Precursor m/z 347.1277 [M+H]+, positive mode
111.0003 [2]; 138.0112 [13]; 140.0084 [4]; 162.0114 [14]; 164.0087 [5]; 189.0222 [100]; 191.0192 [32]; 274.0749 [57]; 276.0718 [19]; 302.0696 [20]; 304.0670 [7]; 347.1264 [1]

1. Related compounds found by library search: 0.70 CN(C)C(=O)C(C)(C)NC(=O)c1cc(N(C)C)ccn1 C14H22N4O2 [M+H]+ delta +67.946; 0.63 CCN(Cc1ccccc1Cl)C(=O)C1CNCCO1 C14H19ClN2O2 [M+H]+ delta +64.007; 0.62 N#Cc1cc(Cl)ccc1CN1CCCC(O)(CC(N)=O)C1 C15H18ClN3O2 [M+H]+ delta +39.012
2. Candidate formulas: C8H21ClFN8O2P (+1.9 ppm), C17H19ClN4O2 (+2.2 ppm), C17H18F4O3 (+3.5 ppm), C11H19F4N4O2P (+6.5 ppm), C11H24Cl2N4O4 (+8.6 ppm); 87 CHNOPSFCl formulas within 10 ppm
3. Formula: C17H19ClN4O2
4. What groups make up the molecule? amide; benzene ring; pyrimidine; aryl chloride
5. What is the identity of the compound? 2-{1-[2-(4-chlorophenyl)pyrimidin-4-yl]-N-ethylformamido}-N-ethylacetamide
6. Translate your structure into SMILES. CCNC(=O)CN(CC)C(=O)c1ccnc(-c2ccc(Cl)cc2)n1
7. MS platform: Bruker timsTOF Pro 2
8. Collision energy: stepped 20/40/60 eV
9. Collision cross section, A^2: 181.0
